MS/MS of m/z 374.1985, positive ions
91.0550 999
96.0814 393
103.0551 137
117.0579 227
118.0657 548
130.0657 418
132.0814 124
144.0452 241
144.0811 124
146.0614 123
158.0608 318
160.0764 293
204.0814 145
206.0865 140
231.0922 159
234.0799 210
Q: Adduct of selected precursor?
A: [M+H]+
Q: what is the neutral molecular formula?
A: C22H23N5O
Q: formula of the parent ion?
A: C22H24N5O+
Q: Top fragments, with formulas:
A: 158.0608 C10H8NO+, 130.0657 C9H8N+, 118.0657 C8H8N+, 96.0814 C6H10N+, 91.0550 C7H7+
Q: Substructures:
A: amide; tertiary amine; benzene ring; pyrrolidine
Q: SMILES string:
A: Cc1ccc(-n2cc(C(=O)N3CC4CCCN4Cc4ccccc43)nn2)cc1
Q: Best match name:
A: 9-[1-(4-methylphenyl)-1H-1,2,3-triazole-4-carbonyl]-3,9-diazatricyclo[8.4.0.0,3,7]tetradeca-1(14),10,12-triene
Q: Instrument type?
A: Bruker timsTOF Pro 2
Q: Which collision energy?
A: 60 eV
Q: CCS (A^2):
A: 195.4
